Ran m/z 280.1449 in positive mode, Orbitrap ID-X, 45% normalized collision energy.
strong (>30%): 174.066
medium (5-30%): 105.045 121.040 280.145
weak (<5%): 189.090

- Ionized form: [M+H]+
- Mass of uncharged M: 279.1372
- Molecular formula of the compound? C17H17N3O
- What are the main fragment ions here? 174.066 C9H8N3O+, 121.040 C6H5N2O+, 105.045 C6H5N2+
- Neutral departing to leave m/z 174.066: C8H10
- Canonical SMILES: CCC(Cc1ccccc1)c1nc(-c2cccnc2)no1
